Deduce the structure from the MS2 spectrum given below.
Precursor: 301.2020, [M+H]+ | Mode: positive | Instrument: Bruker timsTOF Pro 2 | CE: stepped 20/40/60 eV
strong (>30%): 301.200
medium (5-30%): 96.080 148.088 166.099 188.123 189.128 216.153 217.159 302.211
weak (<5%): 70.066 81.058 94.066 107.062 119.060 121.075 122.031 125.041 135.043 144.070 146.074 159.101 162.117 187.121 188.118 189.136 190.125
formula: C17H24N4O
smiles: O=C(NC1CC1)C1CCCN1c1ccnc(C2CCCC2)n1
